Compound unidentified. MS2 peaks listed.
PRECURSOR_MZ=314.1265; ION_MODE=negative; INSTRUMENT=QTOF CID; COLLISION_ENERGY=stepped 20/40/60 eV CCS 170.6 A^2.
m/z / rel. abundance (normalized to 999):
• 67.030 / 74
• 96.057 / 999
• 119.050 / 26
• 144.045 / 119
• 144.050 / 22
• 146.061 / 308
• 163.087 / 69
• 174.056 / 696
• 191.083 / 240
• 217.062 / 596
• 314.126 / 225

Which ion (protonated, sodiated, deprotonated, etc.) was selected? [M-H]-
Deduce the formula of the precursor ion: C15H16N5O3-
Assign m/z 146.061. C9H8NO-
What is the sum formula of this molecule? C15H17N5O3
Identify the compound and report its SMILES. CC(NC(=O)NCc1cc[nH]n1)c1ccc2c(c1)NC(=O)CO2
